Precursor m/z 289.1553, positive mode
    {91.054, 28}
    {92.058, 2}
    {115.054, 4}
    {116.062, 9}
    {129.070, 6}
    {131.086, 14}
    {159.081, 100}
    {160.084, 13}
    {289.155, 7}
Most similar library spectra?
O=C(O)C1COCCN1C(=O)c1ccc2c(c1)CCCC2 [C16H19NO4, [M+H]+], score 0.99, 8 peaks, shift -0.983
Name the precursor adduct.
[M+H]+
Which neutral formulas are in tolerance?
C7H22FN6O3P (+1.8 ppm), C16H20N2O3 (+2.2 ppm), C15H25ClO3 (-4.2 ppm), C10H21N6O2P (+5.8 ppm), C14H17FN6 (-6.4 ppm); 20 CHNOPSFCl formulas within 10 ppm
Empirical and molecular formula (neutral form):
C16H20N2O3
Fragment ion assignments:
159.081 C11H11O+; 131.086 C10H11+; 91.054 C7H7+
What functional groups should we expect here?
amide, benzene ring, morpholine
SMILES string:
C1CCc2cc(C(=O)N3CCOC(C(N)=O)C3)ccc2C1
Exam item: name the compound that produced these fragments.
4-(5,6,7,8-tetrahydronaphthalene-2-carbonyl)morpholine-2-carboxamide
Instrument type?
Bruker timsTOF Pro 2
Collision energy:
stepped 20/40/60 eV
Collision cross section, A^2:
168.4
